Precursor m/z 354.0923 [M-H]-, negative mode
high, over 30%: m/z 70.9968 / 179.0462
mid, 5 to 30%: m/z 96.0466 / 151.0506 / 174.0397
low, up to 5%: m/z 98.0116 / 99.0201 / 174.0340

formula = C18H17N3O3S
rdbe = 12
groups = amide, benzene ring, furan, thiazole
smiles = c1ccc(-c2nc(C)c(C(=O)NCC(=O)NCc3ccco3)s2)cc1
instrument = Bruker timsTOF Pro 2
collision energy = 40 eV
ccs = 189.7
